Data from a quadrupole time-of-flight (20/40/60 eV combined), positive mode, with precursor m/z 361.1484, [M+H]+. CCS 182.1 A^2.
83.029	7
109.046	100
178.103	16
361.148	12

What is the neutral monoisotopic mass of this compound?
360.1405
What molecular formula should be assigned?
C20H22ClFN2O
Peak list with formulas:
178.103 C11H13FN+; 109.046 C7H6F+
Hallmark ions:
109.046 = fluorobenzyl
Predicted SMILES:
Cc1cc(C)c(NC(=O)CN(Cc2ccc(F)cc2)C2CC2)c(Cl)c1
